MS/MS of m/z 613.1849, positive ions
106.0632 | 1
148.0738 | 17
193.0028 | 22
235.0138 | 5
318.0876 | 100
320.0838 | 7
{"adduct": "[2M+Na]+", "neutral_mass": "295.0975", "formula": "C15H18ClNO3", "precursor_ion": "C30H36Cl2N2NaO6+", "fragments": "148.0738 C7H11NNaO+", "rdbe": "7", "smiles": "Cc1cccc(C(=O)N2CCCCC2CC(=O)O)c1Cl", "name": "2-[1-(2-chloro-3-methylbenzoyl)piperidin-2-yl]acetic acid", "instrument": "Bruker timsTOF Pro 2", "collision_energy": "60 eV", "ccs": "234.1"}
